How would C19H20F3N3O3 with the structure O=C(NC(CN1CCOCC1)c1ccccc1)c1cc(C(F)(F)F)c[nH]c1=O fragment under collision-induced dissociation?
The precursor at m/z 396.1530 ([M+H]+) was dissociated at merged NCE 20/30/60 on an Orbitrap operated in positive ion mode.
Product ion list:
No.	mass/charge	Abund
1	190.1227	100
2	309.0847	85
3	208.0219	81
4	120.0807	63
5	396.1526	51
6	103.0542	32
7	189.0273	28
8	105.0698	26
9	91.0542	12
10	291.0745	12
11	117.0699	8
12	121.0648	6
13	144.0809	6
14	180.0270	6
15	129.0699	6
16	79.0541	5
17	118.0652	4
18	146.0965	4
19	141.0260	3
20	145.0887	3
